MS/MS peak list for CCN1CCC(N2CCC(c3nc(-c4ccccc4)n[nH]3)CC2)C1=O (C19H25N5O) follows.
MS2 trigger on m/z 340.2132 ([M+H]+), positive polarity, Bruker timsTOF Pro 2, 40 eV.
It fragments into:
strong (>30%): 255.1610 [C15H19N4+]
medium (5-30%): 110.0972 [C7H12N+] 198.1036 [C12H12N3+] 212.1189 [C13H14N3+]
weak (<5%): 193.1346 [C11H17N2O+] 267.1612 [C16H19N4+] 340.2137 [C19H26N5O+]
Ion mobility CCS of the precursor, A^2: 181.2
